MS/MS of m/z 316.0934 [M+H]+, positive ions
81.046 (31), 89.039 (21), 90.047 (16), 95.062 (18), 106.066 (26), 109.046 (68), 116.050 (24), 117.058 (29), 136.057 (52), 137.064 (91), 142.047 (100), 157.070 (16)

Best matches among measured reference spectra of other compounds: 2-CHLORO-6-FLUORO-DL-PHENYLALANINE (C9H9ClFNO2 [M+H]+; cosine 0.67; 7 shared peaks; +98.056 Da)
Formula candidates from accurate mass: C8H10F5N7O (-1.8 ppm), C7H14F5N3O5 (+2.4 ppm), C13H15F2N3O2S (+2.6 ppm); 51 CHNOPSFCl formulas within 10 ppm
What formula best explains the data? C13H15F2N3O2S
Structure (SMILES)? CC(F)(F)c1cccc(NS(=O)(=O)c2c(C)cnn2C)c1
Instrument: Bruker timsTOF Pro 2
CE: 60 eV
Collision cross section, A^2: 163.0
